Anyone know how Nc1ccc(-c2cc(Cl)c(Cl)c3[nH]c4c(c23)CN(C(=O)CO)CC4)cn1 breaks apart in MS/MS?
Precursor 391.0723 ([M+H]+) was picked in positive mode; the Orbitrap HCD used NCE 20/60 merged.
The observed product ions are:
mass/charge  rel_int %
-------------------------
316.0406     100
280.0644     76
391.0727     58
281.0722     53
254.0484     37
246.1030     19
264.0454     7
91.0541      6
229.0766     3
299.0140     2
